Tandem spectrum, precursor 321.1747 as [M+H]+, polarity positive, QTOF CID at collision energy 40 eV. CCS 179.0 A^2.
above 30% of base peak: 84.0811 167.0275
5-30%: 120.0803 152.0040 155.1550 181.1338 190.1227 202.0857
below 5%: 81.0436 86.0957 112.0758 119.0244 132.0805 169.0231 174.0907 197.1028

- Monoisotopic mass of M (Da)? 320.1671
- Any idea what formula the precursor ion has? C16H25N4OS+
- What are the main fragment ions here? 181.1338 C10H17N2O+; 167.0275 C7H7N2OS+; 155.1550 C9H19N2+; 152.0040 C6H4N2OS+; 120.0803 C8H10N+; 112.0758 C6H10NO+; 84.0811 C5H10N+
- Give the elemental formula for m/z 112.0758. C6H10NO+
- Neutral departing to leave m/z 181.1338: C6H8N2S
- Formula: C16H24N4OS
- Hydrogen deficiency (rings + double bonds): 7
- Which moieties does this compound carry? tertiary amine, urea, thioether, pyridine, pyrrolidine
- Inferred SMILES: CSc1cc(NC(=O)N2CCC(CN3CCCC3)C2)ccn1
- Title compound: N-[2-(methylsulfanyl)pyridin-4-yl]-3-[(pyrrolidin-1-yl)methyl]pyrrolidine-1-carboxamide
